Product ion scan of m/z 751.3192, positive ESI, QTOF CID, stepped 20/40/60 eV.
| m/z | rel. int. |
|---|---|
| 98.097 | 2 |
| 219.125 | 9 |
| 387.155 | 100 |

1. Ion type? [2M+Na]+
2. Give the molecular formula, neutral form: C19H20N6O2
3. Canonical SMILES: Nc1nccnc1C(=O)N1CCCCCC1c1noc(-c2ccccc2)n1
